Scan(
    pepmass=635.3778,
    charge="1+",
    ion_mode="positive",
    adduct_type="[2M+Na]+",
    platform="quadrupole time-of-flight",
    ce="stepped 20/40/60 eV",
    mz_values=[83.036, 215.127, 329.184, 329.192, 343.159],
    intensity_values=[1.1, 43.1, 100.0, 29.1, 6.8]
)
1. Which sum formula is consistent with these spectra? C17H26N2O3
2. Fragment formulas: 329.184 C17H26N2NaO3+
